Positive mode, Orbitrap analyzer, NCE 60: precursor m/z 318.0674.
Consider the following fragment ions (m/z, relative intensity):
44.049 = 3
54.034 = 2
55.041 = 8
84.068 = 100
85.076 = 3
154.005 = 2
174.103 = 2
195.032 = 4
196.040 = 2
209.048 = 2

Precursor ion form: [M+H]+. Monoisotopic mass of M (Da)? 317.0601. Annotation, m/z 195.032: C9H8ClN2O+. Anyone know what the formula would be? C12H16ClN3O3S. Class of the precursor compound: Sulfanilides. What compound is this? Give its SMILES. Cc1c(OCC2=NCCN2)ccc(Cl)c1NS(C)(=O)=O. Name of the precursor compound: Dabuzalgron.
